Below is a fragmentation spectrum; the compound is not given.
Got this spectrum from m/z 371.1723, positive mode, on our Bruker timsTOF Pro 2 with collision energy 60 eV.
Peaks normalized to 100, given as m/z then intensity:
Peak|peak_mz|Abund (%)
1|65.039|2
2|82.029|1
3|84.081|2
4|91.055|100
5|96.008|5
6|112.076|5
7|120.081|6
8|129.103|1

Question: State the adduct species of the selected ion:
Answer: [M+H]+
Question: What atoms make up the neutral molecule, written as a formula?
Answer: C19H22N4O4
Question: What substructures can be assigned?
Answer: amide; benzene ring; piperidine; pyrimidine
Question: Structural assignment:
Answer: c1cccc(Cn2ccc(=O)n(CC(=O)N3CCC(C(N)=O)CC3)c2=O)c1
Question: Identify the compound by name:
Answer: 1-[2-(3-benzyl-2,6-dioxo-1,2,3,6-tetrahydropyrimidin-1-yl)acetyl]piperidine-4-carboxamide
